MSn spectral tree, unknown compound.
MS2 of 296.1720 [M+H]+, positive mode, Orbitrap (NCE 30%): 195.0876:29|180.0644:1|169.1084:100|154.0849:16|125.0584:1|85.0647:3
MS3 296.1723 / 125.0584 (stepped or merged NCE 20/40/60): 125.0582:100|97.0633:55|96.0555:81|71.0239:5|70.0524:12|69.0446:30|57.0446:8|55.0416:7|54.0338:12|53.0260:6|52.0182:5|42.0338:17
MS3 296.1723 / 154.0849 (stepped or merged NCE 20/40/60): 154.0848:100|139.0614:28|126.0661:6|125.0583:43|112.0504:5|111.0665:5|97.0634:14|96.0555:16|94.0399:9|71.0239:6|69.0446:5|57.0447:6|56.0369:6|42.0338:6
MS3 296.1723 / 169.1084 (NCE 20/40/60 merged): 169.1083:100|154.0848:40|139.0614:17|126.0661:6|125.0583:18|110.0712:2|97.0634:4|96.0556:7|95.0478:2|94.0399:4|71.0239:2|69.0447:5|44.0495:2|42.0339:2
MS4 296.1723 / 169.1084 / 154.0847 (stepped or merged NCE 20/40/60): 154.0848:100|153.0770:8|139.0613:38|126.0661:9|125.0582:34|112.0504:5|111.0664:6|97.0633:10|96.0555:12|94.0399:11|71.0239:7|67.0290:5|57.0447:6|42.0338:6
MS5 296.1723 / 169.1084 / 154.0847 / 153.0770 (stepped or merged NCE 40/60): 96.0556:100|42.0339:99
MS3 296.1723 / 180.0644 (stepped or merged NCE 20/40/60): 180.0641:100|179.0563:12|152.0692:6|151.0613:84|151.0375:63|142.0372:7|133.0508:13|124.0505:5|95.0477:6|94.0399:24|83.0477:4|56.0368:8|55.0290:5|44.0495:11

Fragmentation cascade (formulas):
C13H22N5O3+, minus C8H15N2O2 gives C5H7N3O+
C13H22N5O3+, minus C7H12NO2 gives C6H10N4O+
C13H22N5O3+, minus C6H9NO2 gives C7H13N4O+, minus CH3 gives C6H10N4O+, minus H gives C6H9N4O+
C13H22N5O3+, minus C6H14NO gives C7H8N4O2+
Formula: C13H21N5O3
Smiles: n1cnc(OC)c(NC(=O)NC2(C)CCOC2)c1N(C)C
